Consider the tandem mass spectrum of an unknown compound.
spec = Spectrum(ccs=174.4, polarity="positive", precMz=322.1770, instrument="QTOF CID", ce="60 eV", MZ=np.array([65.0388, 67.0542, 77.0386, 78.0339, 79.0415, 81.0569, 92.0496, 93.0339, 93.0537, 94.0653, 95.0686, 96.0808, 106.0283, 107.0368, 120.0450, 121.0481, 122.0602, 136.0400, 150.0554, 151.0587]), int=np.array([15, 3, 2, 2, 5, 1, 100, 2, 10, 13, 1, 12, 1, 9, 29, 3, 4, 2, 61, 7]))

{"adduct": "[M+H]+", "precursor_ion": "C16H24N3O4+", "fragments": "150.0554 C8H8NO2+, 120.0450 C7H6NO+, 92.0496 C6H6N+", "formula": "C16H23N3O4", "groups": "amide; alcohol; methoxy; pyridine; piperidine", "smiles": "CNC(=O)CC1(O)CCCN(C(=O)c2ccc(C)nc2OC)C1"}
